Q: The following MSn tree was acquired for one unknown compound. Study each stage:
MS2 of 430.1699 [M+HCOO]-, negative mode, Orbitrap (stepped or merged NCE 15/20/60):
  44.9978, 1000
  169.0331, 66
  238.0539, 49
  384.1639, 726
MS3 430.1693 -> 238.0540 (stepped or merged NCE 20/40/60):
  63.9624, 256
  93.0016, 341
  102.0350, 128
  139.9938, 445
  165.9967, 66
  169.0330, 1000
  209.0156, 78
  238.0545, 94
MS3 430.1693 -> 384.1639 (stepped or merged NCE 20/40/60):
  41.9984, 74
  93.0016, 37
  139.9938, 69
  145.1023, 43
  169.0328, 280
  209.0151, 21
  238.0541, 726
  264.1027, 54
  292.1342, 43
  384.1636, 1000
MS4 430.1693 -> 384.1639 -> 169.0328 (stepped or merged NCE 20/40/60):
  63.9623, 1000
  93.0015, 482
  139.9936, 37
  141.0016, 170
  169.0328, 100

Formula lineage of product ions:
C23H28NO5S- -(C12H16O2)-> C11H12NO3S-
C23H28NO5S- -(CH2O2)-> C22H26NO3S- -(C14H17NO)-> C8H9O2S-
Empirical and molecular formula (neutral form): C22H27NO3S. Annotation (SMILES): CCS(=O)(=O)c1ccc(C(C)NC(=O)C2(c3cccc(C)c3)CCC2)cc1.
